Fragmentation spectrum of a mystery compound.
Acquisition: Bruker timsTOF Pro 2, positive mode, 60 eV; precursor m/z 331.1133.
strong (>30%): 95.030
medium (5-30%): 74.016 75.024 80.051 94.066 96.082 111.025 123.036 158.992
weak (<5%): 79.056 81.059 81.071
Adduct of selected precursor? [M+H]+
Write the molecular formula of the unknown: C14H19FN2O4S
Translate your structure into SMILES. O=C(CC1(O)CCCN(S(=O)(=O)c2ccccc2F)C1)NC
